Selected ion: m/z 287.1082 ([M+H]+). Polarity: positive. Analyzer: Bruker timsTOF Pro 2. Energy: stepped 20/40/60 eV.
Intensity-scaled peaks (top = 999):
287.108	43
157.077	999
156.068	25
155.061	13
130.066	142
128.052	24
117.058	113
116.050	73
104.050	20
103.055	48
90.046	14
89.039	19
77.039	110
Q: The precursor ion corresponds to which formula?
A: C13H15N6S+
Q: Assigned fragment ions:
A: 157.077 C10H9N2+, 77.039 C6H5+
Q: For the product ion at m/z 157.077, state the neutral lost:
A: C3H6N4S
Q: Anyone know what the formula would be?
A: C13H14N6S
Q: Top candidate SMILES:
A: Cn1c(N)nnc1SCc1ccn(-c2ccccc2)n1
